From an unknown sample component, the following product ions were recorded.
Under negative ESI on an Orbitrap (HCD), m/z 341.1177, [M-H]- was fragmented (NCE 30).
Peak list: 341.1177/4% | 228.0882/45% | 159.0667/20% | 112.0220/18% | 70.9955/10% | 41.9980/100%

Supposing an [M-H]- ion, M works out to 341.1177 + 1.0073 = 342.1250 Da.
Even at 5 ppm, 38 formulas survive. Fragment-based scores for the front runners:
C13H24F2N2O2S2 +0.7 ppm, 89%
C10H23ClN6O3S +2.6 ppm, 89%
C9H23N6O4PS +3.1 ppm, 89%
C12H23FN2O6S -3.2 ppm, 89%
C16H18N6OS -3.8 ppm, 100%
Result: C16H18N6OS explains the most MS/MS signal at -3.8 ppm, RDBE 11.
So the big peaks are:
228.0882 C11H10N5O-, loss of C5H7NS
159.0667 C8H7N4-, loss of C8H10N2OS
112.0220 C5H6NS-, loss of C11H11N5O
41.9980 CNO-, loss of C15H17N5S; cyanate
Rough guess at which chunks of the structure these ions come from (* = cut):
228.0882 *C(=O)NCCNc1cc(-n2cccc2)ncn1
159.0667 *Nc1cc(-n2cccc2)ncn1
112.0220 *c1sc(C)nc1C
The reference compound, Cc1nc(C)c(C(=O)NCCNc2cc(-n3cccc3)ncn2)s1, has the formula C16H18N6OS.
